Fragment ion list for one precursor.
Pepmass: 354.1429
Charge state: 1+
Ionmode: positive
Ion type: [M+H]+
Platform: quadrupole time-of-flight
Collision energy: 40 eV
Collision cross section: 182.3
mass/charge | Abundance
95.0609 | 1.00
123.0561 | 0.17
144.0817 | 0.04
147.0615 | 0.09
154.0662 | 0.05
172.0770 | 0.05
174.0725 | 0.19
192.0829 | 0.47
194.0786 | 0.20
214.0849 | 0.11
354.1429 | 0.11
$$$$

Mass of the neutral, [M+H]+ basis: 354.1429 - 1.0073 = 353.1356 Da
Note: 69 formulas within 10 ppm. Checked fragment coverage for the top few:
C12H16FN9O3 -1.1 ppm, 100%
C17H18F3N3O2 +1.5 ppm, 100%
C14H19F4N3O3 -1.8 ppm, 100%
C15H15N9O2 +2.1 ppm, 100%
Both C17H18F3N3O2 and C15H15N9O2 account for the product ions equally. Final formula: C17H18F3N3O2 (+1.5 ppm, RDBE 9).
Diagnostic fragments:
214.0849 C11H11F3N+, loss of C6H8N2O2
95.0609 C5H7N2+, loss of C12H12F3NO2
Matched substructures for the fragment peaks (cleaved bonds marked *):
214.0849 *C1CC(c2ccccc2C(F)(F)F)N(*)C1
95.0609 *Cc1cnn(C)c1
Confirmed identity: 1-{4-hydroxy-2-[2-(trifluoromethyl)phenyl]pyrrolidin-1-yl}-2-(1-methyl-1H-pyrazol-4-yl)ethan-1-one, C17H18F3N3O2, Cn1cc(CC(=O)N2CC(O)CC2c2ccccc2C(F)(F)F)cn1
